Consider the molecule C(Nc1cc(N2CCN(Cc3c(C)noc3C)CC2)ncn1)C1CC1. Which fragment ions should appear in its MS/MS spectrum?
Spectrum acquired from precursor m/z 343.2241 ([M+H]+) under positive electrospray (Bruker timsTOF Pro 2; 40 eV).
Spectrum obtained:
strong (>30%): 110.0604 [C6H8NO+] 180.1250 [C8H14N5+] 191.1294 [C10H15N4+] 234.1716 [C12H20N5+]
medium (5-30%): 68.0502 [C4H6N+] 137.0825 [C6H9N4+] 177.1117
CCS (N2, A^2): 196.1
